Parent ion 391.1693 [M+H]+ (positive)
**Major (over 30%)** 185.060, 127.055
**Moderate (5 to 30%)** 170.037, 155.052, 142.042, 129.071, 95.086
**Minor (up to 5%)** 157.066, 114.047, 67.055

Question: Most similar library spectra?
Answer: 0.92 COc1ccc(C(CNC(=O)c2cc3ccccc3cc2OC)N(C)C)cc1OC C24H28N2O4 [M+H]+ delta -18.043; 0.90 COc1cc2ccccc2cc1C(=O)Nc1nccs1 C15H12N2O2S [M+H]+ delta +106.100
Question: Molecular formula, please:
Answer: C20H26N2O4S
Question: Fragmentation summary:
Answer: 185.060 C12H9O2+, 170.037 C11H6O2+, 142.042 C10H6O+, 129.071 C10H9+, 127.055 C10H7+
Question: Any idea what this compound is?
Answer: N-[(1-methanesulfonamidocyclohexyl)methyl]-3-methoxynaphthalene-2-carboxamide
Question: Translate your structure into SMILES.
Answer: N(C1(CNC(=O)c2cc3ccccc3cc2OC)CCCCC1)S(C)(=O)=O
Question: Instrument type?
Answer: Bruker timsTOF Pro 2
Question: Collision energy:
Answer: 60 eV
Question: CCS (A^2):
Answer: 192.6
